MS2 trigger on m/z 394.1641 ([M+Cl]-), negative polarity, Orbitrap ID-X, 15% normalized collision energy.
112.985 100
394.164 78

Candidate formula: C18H25N5O3. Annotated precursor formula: C18H25ClN5O3-.
